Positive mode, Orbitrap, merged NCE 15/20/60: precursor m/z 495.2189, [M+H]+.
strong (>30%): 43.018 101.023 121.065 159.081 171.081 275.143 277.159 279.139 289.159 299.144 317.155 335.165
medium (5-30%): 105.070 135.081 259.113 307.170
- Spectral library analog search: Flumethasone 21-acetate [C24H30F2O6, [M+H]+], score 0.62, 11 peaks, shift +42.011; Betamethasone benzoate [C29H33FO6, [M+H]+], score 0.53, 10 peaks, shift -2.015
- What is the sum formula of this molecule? C26H32F2O7
- Classification: Pregnane steroids
- Name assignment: Diflorasone diacetate
- Can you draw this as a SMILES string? CC(=O)OCC(=O)C1(OC(C)=O)C(C)CC2C3CC(F)C4=CC(=O)C=CC4(C)C3(F)C(O)CC21C
